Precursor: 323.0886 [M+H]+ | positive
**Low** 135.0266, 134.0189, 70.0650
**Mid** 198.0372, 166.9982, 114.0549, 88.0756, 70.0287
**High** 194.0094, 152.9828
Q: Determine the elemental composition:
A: C15H18N2O2S2
Q: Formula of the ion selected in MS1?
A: C15H19N2O2S2+
Q: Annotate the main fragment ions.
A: 194.0094 C9H8NS2+, 114.0549 C5H8NO2+, 88.0756 C4H10NO+, 70.0650 C4H8N+, 70.0287 C3H4NO+
Q: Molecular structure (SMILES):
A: Cc1nc(-c2cccs2)c(CCC(=O)N2CCOCC2)s1
Q: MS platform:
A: Orbitrap ID-X
Q: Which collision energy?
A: NCE 60%
